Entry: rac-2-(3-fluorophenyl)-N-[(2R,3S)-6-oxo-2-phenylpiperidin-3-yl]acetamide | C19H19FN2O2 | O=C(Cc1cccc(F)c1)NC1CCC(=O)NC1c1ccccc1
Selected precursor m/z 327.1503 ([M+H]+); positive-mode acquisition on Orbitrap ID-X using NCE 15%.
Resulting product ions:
[174.0913,100]|[173.1074,35]|[327.1499,29]|[191.1178,9]|[175.0754,4]
[310.1238,3]
